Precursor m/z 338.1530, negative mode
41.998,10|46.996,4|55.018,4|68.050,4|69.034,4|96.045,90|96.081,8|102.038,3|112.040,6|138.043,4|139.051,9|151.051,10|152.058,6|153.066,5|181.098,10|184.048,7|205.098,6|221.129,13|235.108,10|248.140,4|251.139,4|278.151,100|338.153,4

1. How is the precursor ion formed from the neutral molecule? [M-H]-
2. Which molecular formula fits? C16H25N3O3S
3. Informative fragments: 41.998 = cyanate
4. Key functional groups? amide; tertiary amine; thioether
5. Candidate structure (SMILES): Cc1noc(C)c1C(=O)NCC1(N2CCSCC2)CCOCC1
6. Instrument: Orbitrap ID-X
7. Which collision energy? NCE 45%
